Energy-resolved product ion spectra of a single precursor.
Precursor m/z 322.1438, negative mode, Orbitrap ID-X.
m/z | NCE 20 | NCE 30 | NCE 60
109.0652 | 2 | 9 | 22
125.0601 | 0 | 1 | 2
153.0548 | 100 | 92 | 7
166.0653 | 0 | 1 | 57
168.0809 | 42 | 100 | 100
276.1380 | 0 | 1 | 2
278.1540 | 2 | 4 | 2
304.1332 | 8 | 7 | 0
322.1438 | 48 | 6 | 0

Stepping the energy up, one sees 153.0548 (C8H9O3-) lose its lead to 168.0809 (C12H10N-).
What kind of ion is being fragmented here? [M-H]-
Proposed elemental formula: C20H21NO3
Write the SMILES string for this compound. O=C(O)C1CCCCC1C(=O)Nc1ccccc1-c1ccccc1
